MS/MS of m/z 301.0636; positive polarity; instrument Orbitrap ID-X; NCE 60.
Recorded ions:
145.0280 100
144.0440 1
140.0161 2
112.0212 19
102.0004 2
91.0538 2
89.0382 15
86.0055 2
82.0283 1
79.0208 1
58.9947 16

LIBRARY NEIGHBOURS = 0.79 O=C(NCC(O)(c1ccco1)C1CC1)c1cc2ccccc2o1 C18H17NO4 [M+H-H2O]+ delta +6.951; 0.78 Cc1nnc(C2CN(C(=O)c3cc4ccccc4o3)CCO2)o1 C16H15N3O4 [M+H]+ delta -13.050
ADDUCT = [M+H]+
FORMULA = C15H12N2O3S
SMILES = c12ccccc1oc(C(=O)N1CC(Oc3nccs3)C1)c2
